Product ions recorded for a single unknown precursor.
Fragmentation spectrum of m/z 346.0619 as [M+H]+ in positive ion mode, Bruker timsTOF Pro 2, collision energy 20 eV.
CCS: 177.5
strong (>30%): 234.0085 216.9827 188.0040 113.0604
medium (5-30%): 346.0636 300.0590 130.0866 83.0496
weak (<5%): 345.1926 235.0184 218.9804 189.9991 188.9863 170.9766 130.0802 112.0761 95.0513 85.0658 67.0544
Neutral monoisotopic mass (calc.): 345.0535
The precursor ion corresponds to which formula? C15H18Cl2NO4+
Main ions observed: 300.0590 C14H16Cl2NO2+, 234.0085 C9H10Cl2NO2+, 216.9827 C9H7Cl2O2+, 188.0040 C8H8Cl2N+, 130.0866 C6H12NO2+, 113.0604 C6H9O2+, 112.0761 C6H10NO+, 83.0496 C5H7O+
What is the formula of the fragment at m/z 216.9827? C9H7Cl2O2+
What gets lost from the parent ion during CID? CH2O2 (formic acid (or H2O + CO)) to 300.0590
Neutral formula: C15H17Cl2NO4
DBE: 7
List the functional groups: carboxylic acid, amide, benzene ring, aryl chloride
Inferred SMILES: CC1CC(C(=O)NC(C)(C(=O)O)c2ccc(Cl)c(Cl)c2)CO1
